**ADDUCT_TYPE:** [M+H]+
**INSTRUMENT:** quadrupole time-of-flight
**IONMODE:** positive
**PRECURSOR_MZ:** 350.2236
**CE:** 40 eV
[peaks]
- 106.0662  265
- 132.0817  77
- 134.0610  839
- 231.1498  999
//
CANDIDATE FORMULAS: C22H27N3O (+2.6 ppm), C21H32ClNO (-2.6 ppm), C17H33FNO3P (-5.4 ppm), C18H33ClFNO2 (-5.9 ppm), C11H27N9O4 (-6.5 ppm); 19 CHNOPSFCl formulas within 10 ppm
FORMULA: C22H27N3O
FRAGMENTS: 231.1498 C14H19N2O+; 134.0610 C8H8NO+; 132.0817 C9H10N+; 106.0662 C7H8N+
GROUPS: amide, tertiary amine, aniline nitrogen, benzene ring, piperidine
SMILES: NC(=O)c1ccc(CN2CCC(CN3CCc4ccccc43)CC2)cc1
